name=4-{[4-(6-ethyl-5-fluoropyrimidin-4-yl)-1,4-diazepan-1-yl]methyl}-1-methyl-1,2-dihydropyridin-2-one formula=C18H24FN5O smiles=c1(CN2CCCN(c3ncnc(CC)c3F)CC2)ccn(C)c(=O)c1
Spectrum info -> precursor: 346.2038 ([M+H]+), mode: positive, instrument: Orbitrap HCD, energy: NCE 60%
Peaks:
Intense | 154.0774 [C7H9FN3+] 182.1088 [C9H13FN3+]
Moderate | 94.0650 [C6H8N+] 108.0807 110.0600 [C6H8NO+] 122.0600 [C7H8NO+] 136.0756 [C8H10NO+] 151.1229 [C9H15N2+] 162.1026 [C9H12N3+] 168.0932 [C8H11FN3+] 179.1179 [C10H15N2O+]
Faint | 127.0664 [C6H8FN2+] 134.0712 [C7H8N3+] 141.0822 148.0754 [C9H10NO+] 151.0865 [C8H11N2O+] 160.0755 [C10H10NO+] 170.1088 [C8H13FN3+] 177.1023 [C10H13N2O+] 194.1089 [C10H13FN3+]
